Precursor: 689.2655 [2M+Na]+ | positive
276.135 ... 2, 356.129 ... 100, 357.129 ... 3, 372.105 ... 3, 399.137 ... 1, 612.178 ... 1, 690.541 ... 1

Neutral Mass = 333.1399
Formula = C18H23NO3S
Fragments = 356.129 C18H23NNaO3S+
Smiles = COC(CNc1ccccc1CS(C)(=O)=O)Cc1ccccc1
Instrument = Bruker timsTOF Pro 2
Collision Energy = 20 eV
